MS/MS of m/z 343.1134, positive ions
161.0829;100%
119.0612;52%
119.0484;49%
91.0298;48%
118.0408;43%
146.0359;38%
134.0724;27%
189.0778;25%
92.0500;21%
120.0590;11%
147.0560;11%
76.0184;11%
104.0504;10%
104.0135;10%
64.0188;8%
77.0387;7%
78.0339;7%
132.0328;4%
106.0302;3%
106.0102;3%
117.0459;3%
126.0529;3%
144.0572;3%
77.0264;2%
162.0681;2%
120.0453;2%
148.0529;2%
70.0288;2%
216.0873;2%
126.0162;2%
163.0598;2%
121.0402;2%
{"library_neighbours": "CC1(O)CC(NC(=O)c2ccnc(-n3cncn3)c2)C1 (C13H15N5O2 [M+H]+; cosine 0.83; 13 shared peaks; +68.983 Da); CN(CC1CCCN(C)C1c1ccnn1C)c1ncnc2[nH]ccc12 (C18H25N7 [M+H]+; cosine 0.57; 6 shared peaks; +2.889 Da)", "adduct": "[M+H]+", "formula": "C13H13F3N6O2", "precursor_ion": "C13H14F3N6O2+", "fragments": "104.0135 C6H2NO+, 78.0339 C5H4N+, 76.0184 C5H2N+", "rdbe": "9", "groups": "amide; pyridine; trifluoromethyl", "smiles": "CC(NC(=O)c1ccnc(-n2cncn2)c1)C(=O)NCC(F)(F)F", "instrument": "Bruker timsTOF Pro 2", "collision_energy": "60 eV", "ccs": "187.9"}
